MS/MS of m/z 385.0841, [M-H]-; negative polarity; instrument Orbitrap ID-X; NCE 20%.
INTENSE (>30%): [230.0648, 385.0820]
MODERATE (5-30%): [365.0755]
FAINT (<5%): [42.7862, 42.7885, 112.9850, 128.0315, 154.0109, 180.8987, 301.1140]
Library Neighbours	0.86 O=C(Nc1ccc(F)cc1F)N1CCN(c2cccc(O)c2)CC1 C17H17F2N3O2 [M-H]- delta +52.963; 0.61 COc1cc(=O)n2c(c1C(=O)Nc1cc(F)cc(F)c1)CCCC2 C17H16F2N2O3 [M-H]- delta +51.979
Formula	C17H17F3N2O3S
Fragments	128.0315 C6H4F2N-
Smiles	CCC(C)NS(=O)(=O)c1ccc(F)c(C(=O)Nc2ccc(F)c(F)c2)c1
